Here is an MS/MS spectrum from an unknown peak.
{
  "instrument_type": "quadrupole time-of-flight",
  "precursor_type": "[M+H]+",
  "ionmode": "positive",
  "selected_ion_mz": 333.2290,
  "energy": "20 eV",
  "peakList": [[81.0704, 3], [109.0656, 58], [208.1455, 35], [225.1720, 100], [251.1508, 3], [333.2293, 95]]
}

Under [M+H]+, neutral M equals 333.2290 - 1.0073 = 332.2217 Da.
10 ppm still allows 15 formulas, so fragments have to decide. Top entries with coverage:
C11H28N10S -0.6 ppm, 100%
C18H28N4O2 +1.5 ppm, 100%
C15H29FN4O3 -1.9 ppm, 100%
C16H33N2O3P -3.5 ppm, 100%
C11H25FN10O +6.1 ppm, 100%
Equally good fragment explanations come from C18H28N4O2 and C11H28N10S. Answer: C18H28N4O2, with +1.5 ppm error and RDBE 7.
Fragment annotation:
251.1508 C12H19N4O2+, loss of C6H10
225.1720 C11H21N4O+, loss of C7H8O
208.1455 C11H18N3O+, loss of C7H11NO
109.0656 C7H9O+, loss of C11H20N4O
Fragment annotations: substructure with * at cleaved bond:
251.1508 *C(=O)NC1CCCCC1Cc1nn(C)c(=O)n1C
225.1720 *NC1CCCCC1Cc1nn(C)c(=O)n1C
208.1455 *C1CCCCC1Cc1nn(C)c(=O)n1C
109.0656 *C(=O)C=C1CCCC1
Final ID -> C1CCC(=CC(=O)NC2CCCCC2Cc2nn(C)c(=O)n2C)C1 | C18H28N4O2
